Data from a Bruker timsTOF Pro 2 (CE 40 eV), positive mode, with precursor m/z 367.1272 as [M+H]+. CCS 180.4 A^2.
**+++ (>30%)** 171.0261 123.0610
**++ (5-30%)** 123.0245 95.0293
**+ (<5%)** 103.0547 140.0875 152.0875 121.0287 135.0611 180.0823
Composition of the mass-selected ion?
C18H18F3N2O3+
Major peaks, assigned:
140.0875 C8H11FN+, 123.0610 C8H8F+, 123.0245 C7H4FO+, 103.0547 C8H7+, 95.0293 C6H4F+
Chemical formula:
C18H17F3N2O3
What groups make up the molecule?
amide, benzene ring, aryl fluoride
Tentative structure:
O=C(CNC(=O)c1ccccc1OC(F)F)NCCc1ccccc1F
